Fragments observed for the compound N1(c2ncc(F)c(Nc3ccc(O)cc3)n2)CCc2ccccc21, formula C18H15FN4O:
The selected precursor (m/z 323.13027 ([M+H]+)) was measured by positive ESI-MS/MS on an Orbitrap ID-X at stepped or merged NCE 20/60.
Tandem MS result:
109.05226:4 118.06516:5[C8H8N+] 128.04954:9 145.07613:5 146.06010:10 152.05071:3 179.06172:8 307.09918:6[C17H12FN4O+] 308.10693:7[C17H13FN4O+] 321.11478:4 323.12942:100[C18H16FN4O+]
